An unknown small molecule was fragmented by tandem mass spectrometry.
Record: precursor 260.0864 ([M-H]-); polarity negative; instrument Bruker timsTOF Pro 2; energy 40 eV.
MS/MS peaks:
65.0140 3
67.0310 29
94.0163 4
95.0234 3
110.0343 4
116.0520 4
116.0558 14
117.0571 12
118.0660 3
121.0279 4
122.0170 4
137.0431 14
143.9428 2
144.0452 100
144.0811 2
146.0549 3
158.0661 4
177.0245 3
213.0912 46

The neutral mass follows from [M-H]- as 260.0864 + 1.0073 = 261.0937 Da.
The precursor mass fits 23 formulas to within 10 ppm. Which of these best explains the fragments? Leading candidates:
C13H15N3OS +0.4 ppm, 90%
C14H16NO2P +6.9 ppm, 78%
C5H14ClF2N7O +7.8 ppm, 80%
C7H17F2N3O3S -8.4 ppm, 85%
C13H12FN3O2 +8.9 ppm, 84%
We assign C13H15N3OS, which fits the MS/MS peaks best (+0.4 ppm; RDBE = 8).
Fragment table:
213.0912 C12H11N3O-, loss of CH3S
144.0452 C9H6NO-, loss of C4H8N2S
137.0431 C8H9S-, loss of C5H5N3O
117.0571 C8H7N-, loss of C5H7N2OS
116.0520 C8H6N-, loss of C5H8N2OS
110.0343 C4H4N3O-, loss of C9H10S
95.0234 C4H3N2O-, loss of C9H11NS
94.0163 C4H2N2O-, loss of C9H12NS
67.0310 C3H3N2-, loss of C10H11NOS
The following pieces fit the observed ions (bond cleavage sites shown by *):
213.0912 *Cc1cccc(CNC(=O)c2cc[nH]n2)c1
144.0452 *Cc1cccc(CNC(*)=O)c1
137.0431 *c1cccc(CSC)c1
117.0571 *Cc1cccc(CN*)c1
These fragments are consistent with N-({3-[(methylsulfanyl)methyl]phenyl}methyl)-1H-pyrazole-3-carboxamide, C13H15N3OS (CSCc1cccc(CNC(=O)c2cc[nH]n2)c1).
